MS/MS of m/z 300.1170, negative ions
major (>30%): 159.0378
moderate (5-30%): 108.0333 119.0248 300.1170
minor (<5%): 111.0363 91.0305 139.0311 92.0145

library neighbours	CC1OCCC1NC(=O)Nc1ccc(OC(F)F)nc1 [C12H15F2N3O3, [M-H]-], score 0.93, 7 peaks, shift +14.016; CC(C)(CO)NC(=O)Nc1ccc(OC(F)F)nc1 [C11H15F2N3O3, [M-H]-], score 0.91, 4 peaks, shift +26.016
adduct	[M-H]-
formula	C13H17F2N3O3
smiles	CCC1OCCC1NC(=O)Nc1ccc(OC(F)F)nc1
instrument	Bruker timsTOF Pro 2
collision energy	stepped 20/40/60 eV
ccs	171.5
